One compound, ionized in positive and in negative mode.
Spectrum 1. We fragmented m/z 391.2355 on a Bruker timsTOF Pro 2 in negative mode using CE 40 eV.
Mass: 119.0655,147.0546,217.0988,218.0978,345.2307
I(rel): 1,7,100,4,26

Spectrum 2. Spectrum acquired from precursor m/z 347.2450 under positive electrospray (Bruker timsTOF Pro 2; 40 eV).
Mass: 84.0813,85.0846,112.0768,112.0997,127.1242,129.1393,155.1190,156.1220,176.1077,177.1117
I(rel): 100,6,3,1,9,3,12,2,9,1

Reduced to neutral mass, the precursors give 346.2373 from 391.2355 as [M+HCOO]-; 346.2377 from 347.2450 as [M+H]+.
FORMULA: C19H30N4O2
FRAGMENTS: from the [M+H]+ precursor, 176.1077 C11H14NO+; 155.1190 C8H15N2O+; 127.1242 C7H15N2+; 112.0768 C6H10NO+; 84.0813 C5H10N+
SMILES: CC(C)C(=O)Nc1cccc(CNC(=O)N2CCCC(N(C)C)C2)c1
